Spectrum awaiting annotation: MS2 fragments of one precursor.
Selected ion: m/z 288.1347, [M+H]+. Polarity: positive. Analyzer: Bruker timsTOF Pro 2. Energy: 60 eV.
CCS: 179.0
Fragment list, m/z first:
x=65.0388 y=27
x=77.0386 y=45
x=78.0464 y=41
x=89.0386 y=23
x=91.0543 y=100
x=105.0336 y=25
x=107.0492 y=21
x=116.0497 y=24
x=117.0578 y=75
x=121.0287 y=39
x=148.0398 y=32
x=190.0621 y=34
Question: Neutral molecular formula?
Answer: C15H17N3O3
Question: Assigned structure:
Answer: c1cc(C(=O)OCC2(C)CCCO2)ccc1-n1ccnn1
